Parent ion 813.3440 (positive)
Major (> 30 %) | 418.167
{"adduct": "[2M+Na]+", "neutral_mass": "395.1769", "formula": "C18H23F2N5O3", "precursor_ion": "C36H46F4N10NaO6+", "instrument": "Bruker timsTOF Pro 2", "collision_energy": "20 eV", "ccs": "273.9"}
